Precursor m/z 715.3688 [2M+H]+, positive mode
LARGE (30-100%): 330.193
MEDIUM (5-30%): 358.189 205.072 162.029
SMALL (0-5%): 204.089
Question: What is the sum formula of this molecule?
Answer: C18H23N5O3
Question: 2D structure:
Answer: C1(CC2CCCCC2)C(=O)NCCN1C(=O)c1ccc2[nH]c(=O)[nH]c2n1
Question: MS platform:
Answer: Bruker timsTOF Pro 2
Question: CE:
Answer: 40 eV
Question: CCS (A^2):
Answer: 266.4
